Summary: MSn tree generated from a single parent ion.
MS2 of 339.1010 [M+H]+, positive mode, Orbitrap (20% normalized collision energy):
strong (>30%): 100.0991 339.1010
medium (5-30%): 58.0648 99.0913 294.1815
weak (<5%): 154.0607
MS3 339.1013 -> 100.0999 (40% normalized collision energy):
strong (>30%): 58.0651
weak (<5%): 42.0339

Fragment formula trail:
C15H19N2O5S+ -(C10H7O5S)-> C5H12N2+
{"formula": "C15H18N2O5S", "smiles": "Cc1c(C(=O)O)oc2ccc(S(=O)(=O)N3CCN(C)CC3)cc12"}
